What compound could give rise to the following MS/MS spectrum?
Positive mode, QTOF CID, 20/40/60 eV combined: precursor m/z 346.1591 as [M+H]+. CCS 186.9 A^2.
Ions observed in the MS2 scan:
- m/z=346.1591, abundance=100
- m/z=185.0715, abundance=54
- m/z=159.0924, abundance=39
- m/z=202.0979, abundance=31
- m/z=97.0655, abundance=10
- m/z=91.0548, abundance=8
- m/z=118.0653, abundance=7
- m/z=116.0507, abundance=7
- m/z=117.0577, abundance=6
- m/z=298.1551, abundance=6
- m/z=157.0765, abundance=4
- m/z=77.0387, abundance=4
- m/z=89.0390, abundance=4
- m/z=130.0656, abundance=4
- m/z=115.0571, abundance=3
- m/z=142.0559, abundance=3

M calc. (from [M+H]+): 346.1591 - 1.0073 = 345.1518 Da
formula_candidates=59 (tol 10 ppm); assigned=C18H23N3O2S; error=+2.1 ppm; rdbe=9
Peak-by-peak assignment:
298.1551 C17H20N3O2+, loss of methanethiol (CH4S)
202.0979 C11H12N3O+, loss of C7H12OS
185.0715 C11H9N2O+, loss of C7H15NOS
159.0924 C10H11N2+, loss of C8H13NO2S
157.0765 C10H9N2+, loss of C8H15NO2S
97.0655 C6H9O+, loss of C12H15N3OS
77.0387 C6H5+, loss of C12H19N3O2S; phenyl
Bond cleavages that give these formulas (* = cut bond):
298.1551 *C1(CNC(=O)c2cc(C)n(-c3ccccc3)n2)CCOCC1
202.0979 *NC(=O)c1cc(C)n(-c2ccccc2)n1
185.0715 *C(=O)c1cc(C)n(-c2ccccc2)n1
159.0924 *c1cc(C)n(-c2ccccc2)n1
The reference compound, CSC1(CNC(=O)c2cc(C)n(-c3ccccc3)n2)CCOCC1, has the formula C18H23N3O2S.
